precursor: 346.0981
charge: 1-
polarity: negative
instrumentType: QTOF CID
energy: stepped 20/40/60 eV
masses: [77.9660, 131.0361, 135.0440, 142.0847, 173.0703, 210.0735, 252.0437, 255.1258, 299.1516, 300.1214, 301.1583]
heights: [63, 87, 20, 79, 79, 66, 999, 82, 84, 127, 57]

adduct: [M-H]-
formula: C15H17N5O3S
precursor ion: C15H16N5O3S-
fragments: 252.0437 C10H10N3O3S-; 77.9660 NO2S-
smiles: c1(C(C)NS(=O)(=O)c2cnn(-c3ccccc3OC)c2)ncc[nH]1
